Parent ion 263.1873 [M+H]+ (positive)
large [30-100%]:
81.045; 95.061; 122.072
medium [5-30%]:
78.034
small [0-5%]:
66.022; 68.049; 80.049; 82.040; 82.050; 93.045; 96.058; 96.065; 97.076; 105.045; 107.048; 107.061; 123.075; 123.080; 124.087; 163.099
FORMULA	C14H22N4O
NAME	N,6-dimethyl-2-(methylamino)-N-[1-(1-methylcyclopropyl)ethyl]pyrimidine-4-carboxamide
SMILES	CNc1nc(C)cc(C(=O)N(C)C(C)C2(C)CC2)n1
INSTRUMENT	Bruker timsTOF Pro 2
COLLISION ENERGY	60 eV
CCS	170.4
